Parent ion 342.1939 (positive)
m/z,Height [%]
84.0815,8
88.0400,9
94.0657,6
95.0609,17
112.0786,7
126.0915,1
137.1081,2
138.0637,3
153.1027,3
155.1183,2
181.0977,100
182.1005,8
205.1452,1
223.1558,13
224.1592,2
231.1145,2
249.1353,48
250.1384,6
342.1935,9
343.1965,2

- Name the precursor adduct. [M+H]+
- What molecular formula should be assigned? C18H23N5O2
- Proposed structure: c1cccc(NC(=O)N2CCCC(C(=O)NCCn3cccn3)C2)c1
- Instrument: Bruker timsTOF Pro 2
- Energy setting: 20/40/60 eV combined
